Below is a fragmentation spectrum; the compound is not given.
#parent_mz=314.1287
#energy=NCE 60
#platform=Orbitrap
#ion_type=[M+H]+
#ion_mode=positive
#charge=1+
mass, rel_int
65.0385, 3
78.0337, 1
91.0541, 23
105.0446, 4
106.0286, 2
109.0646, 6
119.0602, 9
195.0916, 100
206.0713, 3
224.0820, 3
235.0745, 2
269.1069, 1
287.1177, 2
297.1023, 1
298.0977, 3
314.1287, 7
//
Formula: C20H15N3O
Smiles: c1cccc2c(=O)n(-c3ccc(C)cc3)c(-c3cccnc3)nc12
